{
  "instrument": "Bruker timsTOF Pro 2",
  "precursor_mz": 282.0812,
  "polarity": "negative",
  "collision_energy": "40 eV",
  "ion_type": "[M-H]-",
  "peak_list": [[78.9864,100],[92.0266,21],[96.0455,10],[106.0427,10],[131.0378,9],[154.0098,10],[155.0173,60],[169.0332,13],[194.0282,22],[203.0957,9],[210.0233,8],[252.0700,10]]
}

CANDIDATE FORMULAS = C13H17NO4S (+2.3 ppm), C8H12F3N5O3 (-2.6 ppm), C13H18ClN3S (-8.9 ppm); 25 CHNOPSFCl formulas within 10 ppm
FORMULA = C13H17NO4S
GROUPS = amide, sulfone, benzene ring
SMILES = CC1(C(=O)NCc2cccc(S(C)(=O)=O)c2)COC1
